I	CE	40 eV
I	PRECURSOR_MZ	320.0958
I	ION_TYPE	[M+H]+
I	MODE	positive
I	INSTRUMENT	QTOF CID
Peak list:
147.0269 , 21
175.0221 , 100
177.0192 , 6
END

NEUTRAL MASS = 319.0878
CANDIDATE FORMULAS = C16H17NO4S (+2.2 ppm), C8H21N3O6S2 (+4.2 ppm), C10H22ClNO6S (+9.0 ppm); 59 CHNOPSFCl formulas within 10 ppm
FORMULA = C16H17NO4S
FRAGMENTS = 175.0221 C10H7OS+; 147.0269 C9H7S+
NAME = 2-[4-(3-methyl-1-benzothiophene-2-carbonyl)morpholin-2-yl]acetic acid
SMILES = Cc1c(C(=O)N2CCOC(CC(=O)O)C2)sc2ccccc12
